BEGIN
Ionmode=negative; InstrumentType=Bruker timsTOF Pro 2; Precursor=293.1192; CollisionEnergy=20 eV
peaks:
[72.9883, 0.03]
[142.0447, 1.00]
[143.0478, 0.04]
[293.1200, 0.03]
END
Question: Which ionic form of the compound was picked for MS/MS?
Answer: [M-H]-
Question: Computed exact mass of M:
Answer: 294.1263
Question: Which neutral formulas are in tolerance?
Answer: C12H18N6OS (+0.7 ppm), C16H19FO4 (-0.9 ppm), C9H19FN6O2S (-3.2 ppm), C14H19ClN4O (+5.9 ppm), C14H18F4O2 (+7.4 ppm); 29 CHNOPSFCl formulas within 10 ppm
Question: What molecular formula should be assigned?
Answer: C12H18N6OS
Question: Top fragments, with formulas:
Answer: 142.0447 C5H8N3S-
Question: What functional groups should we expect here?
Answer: urea, pyrazole
Question: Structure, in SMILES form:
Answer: CCCc1nnc(NC(=O)Nc2cnn(CCC)c2)s1
